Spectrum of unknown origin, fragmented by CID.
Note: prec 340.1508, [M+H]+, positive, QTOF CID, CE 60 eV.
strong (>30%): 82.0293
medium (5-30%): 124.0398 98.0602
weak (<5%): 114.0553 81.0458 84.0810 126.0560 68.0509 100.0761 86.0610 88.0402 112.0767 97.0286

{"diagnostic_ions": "100.0761 = methylene-morpholinium", "formula": "C15H21N3O6", "rdbe": "7", "smiles": "CC(=O)N(CC(=O)O)CC1CN(C(=O)c2c(C)noc2C)CCO1"}
